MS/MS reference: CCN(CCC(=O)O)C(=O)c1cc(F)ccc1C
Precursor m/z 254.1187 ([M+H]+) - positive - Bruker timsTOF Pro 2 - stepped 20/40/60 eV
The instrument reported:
MZ  intensity  label
236.1073  0.03  C13H15FNO2+
194.0977  0.02  C11H13FNO+
137.0404  1.00  C8H6FO+
109.0456  0.68  C7H6F+
83.0294  0.19
CCS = 152.6
